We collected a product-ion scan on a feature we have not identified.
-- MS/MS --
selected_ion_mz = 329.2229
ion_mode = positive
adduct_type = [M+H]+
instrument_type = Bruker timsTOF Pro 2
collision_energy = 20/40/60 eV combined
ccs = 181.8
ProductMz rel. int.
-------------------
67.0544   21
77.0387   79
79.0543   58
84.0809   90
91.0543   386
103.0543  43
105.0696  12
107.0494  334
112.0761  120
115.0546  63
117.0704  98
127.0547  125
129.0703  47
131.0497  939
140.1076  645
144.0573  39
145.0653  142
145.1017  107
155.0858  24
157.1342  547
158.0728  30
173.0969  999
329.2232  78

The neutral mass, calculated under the [M+H]+ assumption, is 329.2229 - 1.0073 = 328.2156 Da.
Formula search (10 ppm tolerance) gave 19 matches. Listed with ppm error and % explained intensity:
C11H30FN6O2P +1.3 ppm, 55%
C20H28N2O2 +1.7 ppm, 100%
C17H29FN2O3 -1.8 ppm, 46%
C15H29ClN6 +4.3 ppm, 55%
C13H25FN8O +6.4 ppm, 53%
Peak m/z 157.1342 is consistent with C8H17N2O+, a subformula of C20H28N2O2 but not of C15H29ClN6.
C20H28N2O2 accounts for the largest share of fragment intensity and is selected (+1.7 ppm, RDBE 8).
With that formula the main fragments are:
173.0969 C12H13O+, loss of C8H16N2O
157.1342 C8H17N2O+, loss of C12H12O
145.0653 C10H9O+, loss of C10H20N2O
140.1076 C8H14NO+, loss of C12H15NO
131.0497 C9H7O+, loss of C11H22N2O
107.0494 C7H7O+, loss of C13H22N2O
91.0543 C7H7+, loss of C13H22N2O2; benzyl/tropylium
Fragmentation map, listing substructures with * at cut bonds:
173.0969 *C1CC2(CCC2)Oc2ccccc21
157.1342 *NCCCN1CCCCC1=O
145.0653 *c1ccccc1OC1(*)CCC1
140.1076 *CCCN1CCCCC1=O
Solution: 1-[3-({3,4-dihydrospiro[1-benzopyran-2,1'-cyclobutan]-4-yl}amino)propyl]piperidin-2-one (C20H28N2O2), SMILES O=C1CCCCN1CCCNC1CC2(CCC2)Oc2ccccc21.
